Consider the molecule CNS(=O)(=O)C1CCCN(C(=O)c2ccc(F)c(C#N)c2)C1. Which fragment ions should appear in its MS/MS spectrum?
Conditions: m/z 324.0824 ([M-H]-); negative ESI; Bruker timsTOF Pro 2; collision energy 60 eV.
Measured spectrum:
63.9627 71 = O2S-
64.9710 56 = HO2S-
74.0037 30
92.9889 3 = CH3NO2S-
93.9971 95 = CH4NO2S-
100.0193 100 = C7H2N-
120.0253 36 = C7H3FN-
CCS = 168.5
